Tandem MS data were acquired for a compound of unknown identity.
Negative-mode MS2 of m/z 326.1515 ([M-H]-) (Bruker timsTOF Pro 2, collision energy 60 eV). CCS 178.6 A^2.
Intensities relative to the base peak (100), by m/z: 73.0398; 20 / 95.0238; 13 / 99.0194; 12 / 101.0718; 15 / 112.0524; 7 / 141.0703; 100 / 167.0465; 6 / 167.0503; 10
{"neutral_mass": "327.1583", "precursor_ion": "C18H20N3O3-", "fragments": "141.0703 C11H9-; 101.0718 C4H9N2O-; 99.0194 C3H3N2O2-; 95.0238 C4H3N2O-; 73.0398 C2H5N2O-", "formula": "C18H21N3O3", "rdbe": "10", "groups": "amide; benzene ring", "smiles": "CCN(CC(N)=O)C(=O)CNC(=O)Cc1cccc2ccccc12"}
